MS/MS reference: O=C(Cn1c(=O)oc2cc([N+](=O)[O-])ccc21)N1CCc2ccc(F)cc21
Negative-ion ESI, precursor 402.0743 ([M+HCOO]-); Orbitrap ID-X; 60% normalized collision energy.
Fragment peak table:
44.9977; 18,
105.0215; 39,
133.0164; 21,
134.0405; 20,
136.0562; 32,
163.0143; 36,
191.0091; 100,
204.0458; 29
